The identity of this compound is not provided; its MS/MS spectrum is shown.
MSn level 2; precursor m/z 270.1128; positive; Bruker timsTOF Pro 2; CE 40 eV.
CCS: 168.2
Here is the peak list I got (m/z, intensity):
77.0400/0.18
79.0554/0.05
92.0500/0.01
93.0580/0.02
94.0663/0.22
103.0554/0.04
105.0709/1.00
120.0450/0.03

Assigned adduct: [M+H]+. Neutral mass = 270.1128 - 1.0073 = 269.1055 Da.
Formula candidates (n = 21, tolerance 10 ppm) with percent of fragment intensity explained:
C16H15NO3 +1.2 ppm, 100%
C9H15N7OS -1.3 ppm, 100%
C13H16FNO4 -3.0 ppm, 100%
C11H16ClN5O +4.4 ppm, 100%
C14H12FN5 -8.0 ppm, 100%
Although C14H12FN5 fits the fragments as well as C16H15NO3 does, the formula is C16H15NO3 (+1.2 ppm, RDBE 10).
Annotated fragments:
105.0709 C8H9+, loss of C8H7NO3
103.0554 C8H7+, loss of C8H9NO3
94.0663 C6H8N+, loss of C10H8O3
79.0554 C6H7+, loss of C10H9NO3
77.0400 C6H5+, loss of C10H11NO3; phenyl
Best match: Cc1ccc(CC(=O)Nc2ccc(C(=O)O)cc2)cc1 [C16H15NO3]
